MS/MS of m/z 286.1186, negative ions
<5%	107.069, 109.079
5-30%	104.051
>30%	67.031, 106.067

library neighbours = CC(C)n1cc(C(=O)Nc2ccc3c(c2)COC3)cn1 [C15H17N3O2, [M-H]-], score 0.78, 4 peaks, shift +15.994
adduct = [M-H]-
formula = C15H17N3O3
smiles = Cc1ccc(NC(=O)c2cnn(C(C)C)c2)cc1C(=O)O
instrument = Bruker timsTOF Pro 2
collision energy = 60 eV
ccs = 167.5
